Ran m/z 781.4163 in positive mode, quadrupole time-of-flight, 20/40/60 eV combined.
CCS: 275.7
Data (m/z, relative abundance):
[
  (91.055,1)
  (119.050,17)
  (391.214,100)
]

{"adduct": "[2M+H]+", "formula": "C23H26N4O2", "smiles": "Cc1cccc(C(=O)N2CCC(C3OCCC3Nc3ccc(C#N)cn3)CC2)c1", "name": "rac-6-{[(2R,3S)-2-[1-(3-methylbenzoyl)piperidin-4-yl]oxolan-3-yl]amino}pyridine-3-carbonitrile"}
